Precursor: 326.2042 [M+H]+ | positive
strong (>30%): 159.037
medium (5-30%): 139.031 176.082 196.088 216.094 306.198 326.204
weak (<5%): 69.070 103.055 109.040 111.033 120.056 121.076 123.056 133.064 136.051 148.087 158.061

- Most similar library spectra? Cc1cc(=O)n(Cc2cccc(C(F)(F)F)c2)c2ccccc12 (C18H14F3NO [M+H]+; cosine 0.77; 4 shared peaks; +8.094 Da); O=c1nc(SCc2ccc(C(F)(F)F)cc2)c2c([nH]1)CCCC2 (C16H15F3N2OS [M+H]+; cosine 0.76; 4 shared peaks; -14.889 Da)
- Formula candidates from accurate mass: C17H25F2N3O (+1.1 ppm), C16H30ClF2NO (-4.5 ppm), C17H28FN3S (-5.8 ppm); 21 CHNOPSFCl formulas within 10 ppm
- Which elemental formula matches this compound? C17H25F2N3O
- Report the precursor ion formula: C17H26F2N3O+
- Which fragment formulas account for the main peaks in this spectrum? 216.094 C9H12F2N3O+, 176.082 C9H10N3O+, 159.037 C6H5F2N2O+
- Substructure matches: amide, pyrazole
- Structure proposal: CCC1CCC(N(C(=O)c2cnn(C)c2C(F)F)C2CC2)CC1
- Which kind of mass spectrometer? Bruker timsTOF Pro 2
- CE: stepped 20/40/60 eV
- CCS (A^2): 175.2
